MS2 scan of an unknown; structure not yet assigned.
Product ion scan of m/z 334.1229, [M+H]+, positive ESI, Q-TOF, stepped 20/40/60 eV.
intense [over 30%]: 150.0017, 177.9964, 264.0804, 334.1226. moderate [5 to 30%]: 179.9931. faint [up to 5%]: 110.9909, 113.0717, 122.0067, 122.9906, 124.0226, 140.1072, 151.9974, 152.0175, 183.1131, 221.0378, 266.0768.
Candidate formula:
C16H19N3O3S
Candidate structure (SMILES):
CC(C)C(=O)N1CCN(C(=O)c2cnc(-c3ccco3)s2)CC1
